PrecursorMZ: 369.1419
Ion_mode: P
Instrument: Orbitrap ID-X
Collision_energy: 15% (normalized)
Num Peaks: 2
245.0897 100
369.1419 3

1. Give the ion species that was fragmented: [M+H]+
2. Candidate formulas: C18H19F3N2O3 (-0.4 ppm), C13H22F6N2OS (-2.9 ppm), C15H29ClN2O2S2 (-3.5 ppm); 49 CHNOPSFCl formulas within 5 ppm
3. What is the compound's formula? C18H19F3N2O3
4. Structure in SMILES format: COc1ccc(OCCCn2nc(C3CC3)cc(C(F)(F)F)c2=O)cc1
